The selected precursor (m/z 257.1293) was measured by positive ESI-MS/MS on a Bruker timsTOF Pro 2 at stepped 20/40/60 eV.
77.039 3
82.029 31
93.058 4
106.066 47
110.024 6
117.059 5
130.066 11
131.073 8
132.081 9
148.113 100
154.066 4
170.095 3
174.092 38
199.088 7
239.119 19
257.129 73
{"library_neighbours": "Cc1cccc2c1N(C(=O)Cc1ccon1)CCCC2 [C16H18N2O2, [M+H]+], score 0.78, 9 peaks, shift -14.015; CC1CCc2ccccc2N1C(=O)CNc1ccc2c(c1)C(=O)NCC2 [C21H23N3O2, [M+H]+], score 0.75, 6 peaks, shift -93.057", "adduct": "[M+H]+", "formula": "C15H16N2O2", "precursor_ion": "C15H17N2O2+", "rdbe": "9", "name": "1-(2,2-dimethyl-2,3-dihydro-1H-indol-1-yl)-2-(1,2-oxazol-3-yl)ethan-1-one", "smiles": "CC1(C)Cc2ccccc2N1C(=O)Cc1ccon1"}
